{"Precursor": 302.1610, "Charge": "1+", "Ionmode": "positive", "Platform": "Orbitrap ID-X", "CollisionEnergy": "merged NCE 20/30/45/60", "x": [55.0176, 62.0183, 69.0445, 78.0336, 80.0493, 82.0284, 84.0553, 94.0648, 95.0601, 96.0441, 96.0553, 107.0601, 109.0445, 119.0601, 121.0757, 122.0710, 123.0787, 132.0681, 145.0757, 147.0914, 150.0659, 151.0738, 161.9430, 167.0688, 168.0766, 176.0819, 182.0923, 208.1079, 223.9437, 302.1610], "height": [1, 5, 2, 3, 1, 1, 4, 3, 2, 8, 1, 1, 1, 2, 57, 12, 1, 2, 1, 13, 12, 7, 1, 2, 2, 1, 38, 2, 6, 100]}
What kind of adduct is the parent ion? [M+H]+
Write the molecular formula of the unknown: C15H19N5O2
Suggested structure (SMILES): c1c(COC)[nH]c(N2CCN(c3ccccn3)CC2)nc1=O
